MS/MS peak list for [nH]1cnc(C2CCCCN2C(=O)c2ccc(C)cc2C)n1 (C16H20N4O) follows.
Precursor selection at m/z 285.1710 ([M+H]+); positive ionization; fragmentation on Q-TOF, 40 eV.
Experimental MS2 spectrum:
77.0390 : 5 [C6H5+] | 79.0546 : 8 | 103.0548 : 7 [C8H7+] | 105.0704 : 64 [C8H9+] | 133.0655 : 100 [C9H9O+]
